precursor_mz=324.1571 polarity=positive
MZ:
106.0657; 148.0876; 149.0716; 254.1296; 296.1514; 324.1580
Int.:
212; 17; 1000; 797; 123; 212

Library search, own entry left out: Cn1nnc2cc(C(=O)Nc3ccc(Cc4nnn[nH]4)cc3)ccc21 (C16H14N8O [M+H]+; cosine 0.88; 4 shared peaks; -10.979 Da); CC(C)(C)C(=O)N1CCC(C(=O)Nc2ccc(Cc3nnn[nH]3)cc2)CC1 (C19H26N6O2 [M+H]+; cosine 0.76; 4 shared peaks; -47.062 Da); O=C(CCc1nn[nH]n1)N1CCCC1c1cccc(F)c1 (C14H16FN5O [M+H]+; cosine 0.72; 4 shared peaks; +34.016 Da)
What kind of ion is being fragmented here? [M+H]+
Possible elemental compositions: C16H17N7O (+1.1 ppm), C15H30ClNS2 (-3.1 ppm), C15H21N3O5 (+5.3 ppm); 35 CHNOPSFCl formulas within 10 ppm
Composition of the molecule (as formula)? C16H17N7O
IHD? 12
In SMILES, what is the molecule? c1cc(Cc2nnn[nH]2)ccc1NC(=O)c1[nH]nc2c1CCCC2
Which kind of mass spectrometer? Bruker timsTOF Pro 2
Energy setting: 20 eV
CCS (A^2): 172.1
